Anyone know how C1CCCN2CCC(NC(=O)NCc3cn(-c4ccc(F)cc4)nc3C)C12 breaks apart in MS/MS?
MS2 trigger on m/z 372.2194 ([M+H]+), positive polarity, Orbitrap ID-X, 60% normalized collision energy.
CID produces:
strong (>30%): 124.1118 189.0822
medium (5-30%): 96.0805 122.0963 141.1385 148.0555 167.1179 177.0822
